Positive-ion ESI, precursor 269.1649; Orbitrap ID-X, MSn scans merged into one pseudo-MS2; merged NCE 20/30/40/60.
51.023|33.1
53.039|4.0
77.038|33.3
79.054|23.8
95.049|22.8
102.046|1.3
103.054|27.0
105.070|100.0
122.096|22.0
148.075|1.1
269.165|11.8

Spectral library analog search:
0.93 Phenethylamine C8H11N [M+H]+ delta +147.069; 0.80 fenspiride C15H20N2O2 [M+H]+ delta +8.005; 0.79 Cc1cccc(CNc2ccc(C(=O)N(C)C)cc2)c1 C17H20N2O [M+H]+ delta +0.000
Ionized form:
[M+H]+
What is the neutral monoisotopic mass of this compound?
268.1576
Formula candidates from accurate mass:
C17H20N2O (+0.2 ppm), C9H22ClFN6 (-0.8 ppm), C7H18F2N8O (+1.7 ppm), C9H24N4O3S (+2.7 ppm), C14H21FN2O2 (-4.0 ppm)
Molecular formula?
C17H20N2O
Fragment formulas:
122.096 C8H12N+; 105.070 C8H9+; 103.054 C8H7+; 79.054 C6H7+; 77.038 C6H5+
Are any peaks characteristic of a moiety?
77.038 = phenyl
Compound:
1,3-Diphenethylurea
Annotation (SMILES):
O=C(NCCc1ccccc1)NCCc1ccccc1
